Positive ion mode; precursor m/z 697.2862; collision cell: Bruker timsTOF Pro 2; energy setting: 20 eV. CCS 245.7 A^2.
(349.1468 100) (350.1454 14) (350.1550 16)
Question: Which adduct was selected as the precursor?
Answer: [2M+H]+
Question: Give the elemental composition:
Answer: C17H18F2N4O2
Question: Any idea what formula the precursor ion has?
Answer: C34H37F4N8O4+
Question: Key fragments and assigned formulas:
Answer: 349.1468 C17H19F2N4O2+
